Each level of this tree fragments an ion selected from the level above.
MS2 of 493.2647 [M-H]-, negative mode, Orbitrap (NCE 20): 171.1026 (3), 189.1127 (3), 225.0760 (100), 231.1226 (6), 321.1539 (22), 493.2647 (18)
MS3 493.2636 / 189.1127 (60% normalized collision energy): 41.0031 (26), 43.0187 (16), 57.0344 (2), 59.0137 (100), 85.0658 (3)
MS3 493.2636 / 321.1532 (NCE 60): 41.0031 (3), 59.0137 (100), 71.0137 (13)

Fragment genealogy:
C23H41O11-, minus C14H24O7 gives C9H17O4-
C23H41O11-, minus C9H16O3 gives C14H25O8-
formula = C23H42O11
smiles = CCC(C)C(CC(O)CC(=O)O)OC(=O)CC(O)CC(OC1OC(CO)C(O)C1O)C(C)CC
